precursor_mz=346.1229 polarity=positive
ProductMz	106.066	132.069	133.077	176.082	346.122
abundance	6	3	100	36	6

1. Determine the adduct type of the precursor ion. [M+H]+
2. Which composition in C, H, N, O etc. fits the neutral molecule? C17H19N3O3S
3. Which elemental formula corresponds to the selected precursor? C17H20N3O3S+
4. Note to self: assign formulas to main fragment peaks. 176.082 C9H10N3O+; 133.077 C8H9N2+; 106.066 C7H8N+
5. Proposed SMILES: Cc1ccc(C)c(S(=O)(=O)Nc2ccc3c(c2)CCN3C(N)=O)c1
6. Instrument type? Bruker timsTOF Pro 2
7. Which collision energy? stepped 20/40/60 eV
8. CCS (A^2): 189.9
